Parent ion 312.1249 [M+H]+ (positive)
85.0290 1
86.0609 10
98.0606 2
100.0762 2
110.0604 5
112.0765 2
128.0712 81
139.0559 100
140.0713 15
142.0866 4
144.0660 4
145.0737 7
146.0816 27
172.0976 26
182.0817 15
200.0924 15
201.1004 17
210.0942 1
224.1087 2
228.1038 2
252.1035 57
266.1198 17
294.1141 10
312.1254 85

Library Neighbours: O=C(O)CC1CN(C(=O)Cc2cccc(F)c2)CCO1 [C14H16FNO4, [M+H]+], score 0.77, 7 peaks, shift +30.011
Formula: C15H18FNO5
Precursor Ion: C15H19FNO5+
Fragments: 252.1035 C13H15FNO3+; 139.0559 C8H8FO+; 128.0712 C6H10NO2+
Smiles: N1(C(=O)C(C)Oc2cccc(F)c2)CCOC(CC(=O)O)C1
Name: 2-{4-[2-(3-fluorophenoxy)propanoyl]morpholin-2-yl}acetic acid
Instrument: Bruker timsTOF Pro 2
Collision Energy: 20 eV
Ccs: 168.5
